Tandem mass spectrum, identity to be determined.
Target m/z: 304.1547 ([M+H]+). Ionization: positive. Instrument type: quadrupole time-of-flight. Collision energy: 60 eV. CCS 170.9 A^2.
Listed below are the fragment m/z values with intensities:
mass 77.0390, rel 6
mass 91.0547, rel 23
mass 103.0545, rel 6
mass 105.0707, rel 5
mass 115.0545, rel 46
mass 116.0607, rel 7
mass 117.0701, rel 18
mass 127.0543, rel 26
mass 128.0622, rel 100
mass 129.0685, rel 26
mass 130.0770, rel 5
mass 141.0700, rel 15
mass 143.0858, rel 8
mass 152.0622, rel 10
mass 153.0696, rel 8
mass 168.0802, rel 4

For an [M+H]+ ion, the uncharged species has mass 304.1547 - 1.0073 = 303.1474 Da.
Accurate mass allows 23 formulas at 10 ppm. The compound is C17H21NO4 (+1.2 ppm, 8 rings plus double bonds).
What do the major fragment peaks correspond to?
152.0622 C12H8+, loss of C5H14NO4
141.0700 C11H9+, loss of C6H13NO4
128.0622 C10H8+, loss of C7H14NO4
127.0543 C10H7+, loss of C7H15NO4
117.0701 C9H9+, loss of C8H13NO4
115.0545 C9H7+, loss of C8H15NO4
91.0547 C7H7+, loss of C10H15NO4; benzyl/tropylium
The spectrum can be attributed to 2-[1-(1-methoxycyclopropanecarbonyl)piperidin-4-yl]benzoic acid, C17H21NO4, COC1(C(=O)N2CCC(c3ccccc3C(=O)O)CC2)CC1.
